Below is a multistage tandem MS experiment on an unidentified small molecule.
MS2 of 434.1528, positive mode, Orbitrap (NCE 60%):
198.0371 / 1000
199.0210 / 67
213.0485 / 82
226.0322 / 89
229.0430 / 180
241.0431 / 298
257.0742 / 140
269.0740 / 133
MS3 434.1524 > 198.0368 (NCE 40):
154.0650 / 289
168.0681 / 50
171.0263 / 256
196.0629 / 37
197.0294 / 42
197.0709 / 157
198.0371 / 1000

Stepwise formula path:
C24H24N3O3S+ -(C12H16N2O3)-> C12H8NS+
- What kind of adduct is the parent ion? [M+H]+
- Which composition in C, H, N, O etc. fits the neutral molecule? C24H23N3O3S
- Which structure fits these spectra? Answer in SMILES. CCN1C(=O)c2cccnc2Sc2cc(CNC(=O)COc3cccc(C)c3)ccc21
- Compound: N-[(6-ETHYL-5-OXO-5,6-DIHYDROPYRIDO[2,3-B][1,5]BENZOTHIAZEPIN-9-YL)METHYL]-2-(3-METHYLPHENOXY)ACETAMIDE
